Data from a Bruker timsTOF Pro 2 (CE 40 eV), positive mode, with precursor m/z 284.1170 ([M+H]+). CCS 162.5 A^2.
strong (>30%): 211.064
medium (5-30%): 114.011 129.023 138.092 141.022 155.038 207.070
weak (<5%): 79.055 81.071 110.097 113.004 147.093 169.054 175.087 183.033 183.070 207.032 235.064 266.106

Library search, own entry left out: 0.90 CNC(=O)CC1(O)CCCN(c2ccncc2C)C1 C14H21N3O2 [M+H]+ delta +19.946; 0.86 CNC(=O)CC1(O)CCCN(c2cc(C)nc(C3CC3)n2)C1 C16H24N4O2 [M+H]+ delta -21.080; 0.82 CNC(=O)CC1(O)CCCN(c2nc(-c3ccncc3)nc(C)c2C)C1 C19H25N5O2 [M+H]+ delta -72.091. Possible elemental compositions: C8H15F2N5O4 (+1.8 ppm), C13H18ClN3O2 (+3.4 ppm), C16H14FN3O (-8.4 ppm); 22 CHNOPSFCl formulas within 10 ppm. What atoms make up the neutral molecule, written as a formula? C13H18ClN3O2. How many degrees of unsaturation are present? 6. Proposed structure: OC1(CC(=O)NC)CCCN(c2ccncc2Cl)C1.
